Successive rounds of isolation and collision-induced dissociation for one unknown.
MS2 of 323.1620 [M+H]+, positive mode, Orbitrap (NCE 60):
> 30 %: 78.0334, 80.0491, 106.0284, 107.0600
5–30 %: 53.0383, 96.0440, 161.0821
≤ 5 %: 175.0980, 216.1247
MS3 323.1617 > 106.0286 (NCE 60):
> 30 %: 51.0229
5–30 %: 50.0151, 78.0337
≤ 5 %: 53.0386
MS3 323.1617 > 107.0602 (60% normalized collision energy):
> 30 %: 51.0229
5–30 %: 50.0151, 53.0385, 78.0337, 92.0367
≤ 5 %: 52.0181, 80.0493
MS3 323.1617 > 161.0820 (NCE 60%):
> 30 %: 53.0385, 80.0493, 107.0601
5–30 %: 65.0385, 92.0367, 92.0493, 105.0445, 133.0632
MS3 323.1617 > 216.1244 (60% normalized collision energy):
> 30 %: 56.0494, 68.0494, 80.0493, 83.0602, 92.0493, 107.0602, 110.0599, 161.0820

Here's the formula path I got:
C17H19N6O+ -(C11H15N5)-> C6H4NO+
C17H19N6O+ -(C11H12N4O)-> C6H7N2+
C17H19N6O+ -(C9H10N2O)-> C8H9N4+
C17H19N6O+ -(C6H5NO)-> C11H14N5+
Q: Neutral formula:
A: C17H18N6O
Q: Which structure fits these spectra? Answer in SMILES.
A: C1CN(C(=O)c2cccnc2)CCN1c1nnc2cccc(C)n12
Q: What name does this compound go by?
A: 1-{5-METHYL-[1,2,4]TRIAZOLO[4,3-A]PYRIDIN-3-YL}-4-(PYRIDINE-3-CARBONYL)PIPERAZINE
